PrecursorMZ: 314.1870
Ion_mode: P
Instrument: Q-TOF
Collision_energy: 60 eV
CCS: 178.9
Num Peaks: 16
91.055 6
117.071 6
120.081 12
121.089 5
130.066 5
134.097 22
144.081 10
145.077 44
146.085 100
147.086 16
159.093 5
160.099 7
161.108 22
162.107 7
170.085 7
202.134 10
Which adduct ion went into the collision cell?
[M+H]+
Write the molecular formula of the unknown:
C18H23N3O2
Proposed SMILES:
Cc1cc(C)cc(-n2nc(C)cc2NC(=O)C2CCOCC2)c1
